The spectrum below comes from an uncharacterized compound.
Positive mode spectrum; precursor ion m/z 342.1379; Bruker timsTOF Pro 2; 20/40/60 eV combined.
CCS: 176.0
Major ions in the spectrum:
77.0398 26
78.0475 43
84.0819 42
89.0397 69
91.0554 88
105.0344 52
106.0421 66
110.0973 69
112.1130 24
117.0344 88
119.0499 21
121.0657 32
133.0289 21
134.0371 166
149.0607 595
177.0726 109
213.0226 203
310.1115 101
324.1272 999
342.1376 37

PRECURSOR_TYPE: [M+H]+
Which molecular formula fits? C16H23NO5S
What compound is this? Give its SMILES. COC(=O)c1cc(S(=O)(=O)N2CCCCC2C(C)O)ccc1C
